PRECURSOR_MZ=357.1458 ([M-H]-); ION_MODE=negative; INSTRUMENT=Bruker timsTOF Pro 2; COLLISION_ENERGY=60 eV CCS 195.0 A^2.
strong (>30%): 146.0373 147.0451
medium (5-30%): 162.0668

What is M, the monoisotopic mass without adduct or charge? 358.1529
Proposed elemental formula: C19H22N2O5
Elemental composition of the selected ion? C19H21N2O5-
Going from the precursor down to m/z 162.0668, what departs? C9H11N2O3
Proposed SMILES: COc1cc2c(cc1OC)C(CC(=O)O)N(C(=O)c1cccn1C)CC2
